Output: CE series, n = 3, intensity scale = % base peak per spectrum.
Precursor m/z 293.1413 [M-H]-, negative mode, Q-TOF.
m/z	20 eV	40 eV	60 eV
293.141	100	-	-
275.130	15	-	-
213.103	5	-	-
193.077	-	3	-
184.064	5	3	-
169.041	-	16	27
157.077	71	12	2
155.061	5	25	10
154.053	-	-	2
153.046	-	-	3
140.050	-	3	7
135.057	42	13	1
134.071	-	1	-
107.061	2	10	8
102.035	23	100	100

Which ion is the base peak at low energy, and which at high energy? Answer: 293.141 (C17H17N4O-) and 102.035 (C7H4N-), respectively.
Question: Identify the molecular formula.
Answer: C17H18N4O
Question: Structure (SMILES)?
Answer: CC(Cc1cnc[nH]1)C(=O)NC1(c2cccc(C#N)c2)CC1
